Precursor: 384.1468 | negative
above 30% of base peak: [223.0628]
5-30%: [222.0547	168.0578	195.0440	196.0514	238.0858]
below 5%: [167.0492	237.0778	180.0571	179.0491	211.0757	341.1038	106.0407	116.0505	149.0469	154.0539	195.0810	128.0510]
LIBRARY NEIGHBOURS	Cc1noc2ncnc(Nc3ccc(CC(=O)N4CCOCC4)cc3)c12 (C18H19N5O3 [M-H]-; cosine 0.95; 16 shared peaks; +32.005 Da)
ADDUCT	[M-H]-
CANDIDATE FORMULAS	C22H19N5O2 (+0.5 ppm), C13H26Cl2FN7O (-5.0 ppm), C17H25ClFN5S (+9.7 ppm); 86 CHNOPSFCl formulas within 10 ppm
FORMULA	C22H19N5O2
FRAGMENTS	223.0628 C12H7N4O-, 196.0514 C11H6N3O-
GROUPS	amide, aniline nitrogen, benzene ring, pyrimidine
SMILES	Cc1noc2ncnc(Nc3ccc(CC(=O)N4CCc5ccccc54)cc3)c12
INSTRUMENT	Bruker timsTOF Pro 2
COLLISION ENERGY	60 eV
CCS	200.6
